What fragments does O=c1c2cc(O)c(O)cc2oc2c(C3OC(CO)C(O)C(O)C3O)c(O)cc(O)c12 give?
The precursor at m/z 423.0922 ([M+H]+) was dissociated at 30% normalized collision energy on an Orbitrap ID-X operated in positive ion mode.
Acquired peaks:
405.0815	13	C19H17O10+
387.0706	27	C19H15O9+
369.0600	15	C19H13O8+
357.0599	21	C18H13O8+
327.0497	33	C17H11O7+
303.0501	100	C15H11O7+
285.0396	16	C15H9O6+
273.0394	68	C14H9O6+
